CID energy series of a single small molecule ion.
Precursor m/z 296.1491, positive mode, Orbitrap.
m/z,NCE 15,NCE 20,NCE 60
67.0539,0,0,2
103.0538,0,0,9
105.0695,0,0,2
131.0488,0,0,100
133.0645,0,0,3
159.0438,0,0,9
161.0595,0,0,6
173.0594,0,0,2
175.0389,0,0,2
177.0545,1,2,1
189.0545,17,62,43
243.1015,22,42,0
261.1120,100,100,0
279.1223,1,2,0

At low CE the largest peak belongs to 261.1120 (C15H17O4+); by high CE, 131.0488 (C9H7O+) is largest.
{"adduct": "[M+NH4]+", "fragments": "261.1120 C15H17O4+; 243.1015 C15H15O3+; 189.0545 C11H9O3+; 131.0488 C9H7O+", "formula": "C15H18O5", "np_class": "Shikimates and Phenylpropanoids / Coumarins / Simple coumarins", "name": "Meranzin", "smiles": "COc1ccc2ccc(=O)oc2c1CC(O)C(C)(C)O", "reported_from": "Murraya paniculata, Phebalium tuberculosum, among others"}
